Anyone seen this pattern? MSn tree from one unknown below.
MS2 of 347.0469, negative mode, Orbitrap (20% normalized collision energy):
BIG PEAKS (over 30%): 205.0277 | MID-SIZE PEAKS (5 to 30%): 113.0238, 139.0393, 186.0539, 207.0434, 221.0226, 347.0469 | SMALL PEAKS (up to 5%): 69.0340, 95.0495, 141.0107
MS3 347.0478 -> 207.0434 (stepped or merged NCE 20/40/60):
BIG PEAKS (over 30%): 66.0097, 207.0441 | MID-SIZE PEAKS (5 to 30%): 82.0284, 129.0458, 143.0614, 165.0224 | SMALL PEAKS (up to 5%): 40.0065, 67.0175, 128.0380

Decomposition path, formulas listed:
C16H13Cl2N4O- -(C7H5ClO)-> C9H8ClN4-
1. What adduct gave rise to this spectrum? [M-H]-
2. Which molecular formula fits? C16H14Cl2N4O
3. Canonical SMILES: Clc1ccc(OCc2ccccc2Cl)c(CNc2ncn[nH]2)c1
4. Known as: N-{5-chloro-2-[(2-chlorobenzyl)oxy]benzyl}-1H-1,2,4-triazol-3-amine
